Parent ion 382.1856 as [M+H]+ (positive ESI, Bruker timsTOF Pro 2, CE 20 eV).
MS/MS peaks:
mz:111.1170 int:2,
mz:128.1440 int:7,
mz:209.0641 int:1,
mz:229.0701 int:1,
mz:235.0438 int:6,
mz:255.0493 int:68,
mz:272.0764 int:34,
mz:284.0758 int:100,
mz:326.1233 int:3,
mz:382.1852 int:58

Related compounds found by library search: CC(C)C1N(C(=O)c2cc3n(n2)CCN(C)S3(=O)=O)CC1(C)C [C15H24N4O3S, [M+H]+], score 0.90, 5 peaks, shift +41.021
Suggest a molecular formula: C18H22F3N5O
Exercise: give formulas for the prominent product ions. 284.0758 C11H9F3N5O+; 272.0764 C10H9F3N5O+; 255.0493 C10H6F3N4O+
SMILES: CC(C)C1N(C(=O)Nc2ccn(-c3ncccc3C(F)(F)F)n2)CC1(C)C
